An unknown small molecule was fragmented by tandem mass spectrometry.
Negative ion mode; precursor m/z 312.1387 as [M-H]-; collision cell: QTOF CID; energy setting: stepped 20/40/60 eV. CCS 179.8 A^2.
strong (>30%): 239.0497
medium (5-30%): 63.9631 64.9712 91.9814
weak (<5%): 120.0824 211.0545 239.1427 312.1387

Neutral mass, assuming [M-H]-: 312.1387 + 1.0073 = 313.1460 Da.
How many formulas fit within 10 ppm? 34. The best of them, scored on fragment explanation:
C14H23N3O3S -0.1 ppm, 100%
C8H24N7O2PS +3.2 ppm, 100%
C15H24NO4P +5.4 ppm, 84%
C12H28NO4PS -5.4 ppm, 96%
Tie-break: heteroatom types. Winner C14H23N3O3S (-0.1 ppm, RDBE 5); runner-up C8H24N7O2PS needs more element kinds.
Can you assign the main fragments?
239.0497 C10H11N2O3S-, loss of diethylamine (C4H11N)
120.0824 C8H10N-, loss of C6H12N2O3S
91.9814 CH2NO2S-, loss of C13H20N2O
64.9712 HO2S-, loss of C14H21N3O
63.9631 O2S-, loss of C14H22N3O
Pretty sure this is CCc1cccc(NC(=O)CNS(=O)(=O)N(CC)CC)c1 - formula checks out as C14H23N3O3S.
